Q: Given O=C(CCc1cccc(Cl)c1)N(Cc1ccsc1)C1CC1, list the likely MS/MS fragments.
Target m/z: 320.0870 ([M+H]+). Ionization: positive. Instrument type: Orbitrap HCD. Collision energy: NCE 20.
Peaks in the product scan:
70.065 74 C4H8N+
97.011 100 C5H5S+
139.031 2 C8H8Cl+
154.068 46 C8H12NS+
236.084 3 C13H15ClNO+
320.087 11 C17H19ClNOS+
